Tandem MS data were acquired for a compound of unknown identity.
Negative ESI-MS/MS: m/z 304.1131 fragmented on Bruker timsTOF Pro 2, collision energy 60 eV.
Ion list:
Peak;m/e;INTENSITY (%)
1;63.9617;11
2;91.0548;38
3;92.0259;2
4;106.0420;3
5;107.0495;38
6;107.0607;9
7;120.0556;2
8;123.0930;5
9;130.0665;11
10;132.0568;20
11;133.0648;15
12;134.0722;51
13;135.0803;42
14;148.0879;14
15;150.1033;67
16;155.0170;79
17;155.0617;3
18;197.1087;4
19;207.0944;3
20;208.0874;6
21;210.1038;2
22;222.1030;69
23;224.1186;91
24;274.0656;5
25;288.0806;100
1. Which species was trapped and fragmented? [M-H]-
2. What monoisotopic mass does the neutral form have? 305.1198
3. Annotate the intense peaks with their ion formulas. 288.0806 C14H14N3O2S-, 155.0170 C7H7O2S-, 150.1033 C8H12N3-, 148.0879 C8H10N3-, 134.0722 C7H8N3-, 132.0568 C7H6N3-, 91.0548 C7H7-, 63.9617 O2S-
4. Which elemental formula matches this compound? C15H19N3O2S
5. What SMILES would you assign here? Cc1cccc(S(=O)(=O)Nc2cnc(C(C)(C)C)nc2)c1
6. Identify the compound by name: N-(2-tert-butylpyrimidin-5-yl)-3-methylbenzene-1-sulfonamide
